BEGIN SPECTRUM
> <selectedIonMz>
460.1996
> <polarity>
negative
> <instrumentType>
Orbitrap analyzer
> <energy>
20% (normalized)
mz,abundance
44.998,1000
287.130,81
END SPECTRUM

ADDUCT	[M+HCOO]-
NEUTRAL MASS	415.2020
FORMULA	C21H26FN5O3
GROUPS	methoxy, urea, benzene ring, piperazine, pyrimidine, aryl fluoride
SMILES	COc1ccc(-c2ncnc(N3CCN(C(=O)NC4CCOCC4)CC3)c2F)cc1
